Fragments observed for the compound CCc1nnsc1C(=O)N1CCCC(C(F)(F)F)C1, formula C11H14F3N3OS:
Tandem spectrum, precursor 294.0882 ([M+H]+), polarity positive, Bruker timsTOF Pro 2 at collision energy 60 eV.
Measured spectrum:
short [0-5%]	91.036 [C4H5F2+]
medium [5-30%]	73.045 [C4H6F+], 77.039, 89.020 [C4H3F2+], 95.011 [C3H2F3+], 95.029, 109.027 [C4H4F3+], 117.051 [C6H7F2+], 138.052 [C5H7F3N+], 152.069 [C6H9F3N+]
tall [30-100%]	77.020 [C3H3F2+], 97.045 [C6H6F+]
CCS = 157.6
